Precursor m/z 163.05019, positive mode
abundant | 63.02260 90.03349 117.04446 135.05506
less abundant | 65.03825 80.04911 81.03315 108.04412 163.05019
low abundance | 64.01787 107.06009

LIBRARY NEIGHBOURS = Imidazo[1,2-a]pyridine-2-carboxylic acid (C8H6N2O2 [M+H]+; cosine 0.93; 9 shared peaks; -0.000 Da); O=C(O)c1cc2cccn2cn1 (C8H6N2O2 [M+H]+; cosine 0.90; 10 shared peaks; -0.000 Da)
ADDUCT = [M+H]+
FORMULA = C8H6N2O2
FRAGMENTS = 135.05506 C7H7N2O+; 117.04446 C7H5N2+
SMILES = O=C(O)c1cccn2ccnc12
INSTRUMENT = Orbitrap ID-X
COLLISION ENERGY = NCE 60%
